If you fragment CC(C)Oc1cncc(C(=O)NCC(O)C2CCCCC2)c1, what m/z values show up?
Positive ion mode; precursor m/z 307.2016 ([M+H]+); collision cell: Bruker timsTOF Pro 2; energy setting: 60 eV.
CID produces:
94.0294 50 C5H4NO+
95.0373 100 C5H5NO+
96.0449 52 C5H6NO+
108.0451 8 C6H6NO+
122.0244 18 C6H4NO2+
122.0481 12 C6H6N2O+
123.0559 13 C6H7N2O+
124.0398 30 C6H6NO2+
139.0511 18 C6H7N2O2+
150.0430 16 C7H6N2O2+
151.0509 59 C7H7N2O2+
163.0505 13 C8H7N2O2+
Collision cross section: 188.9
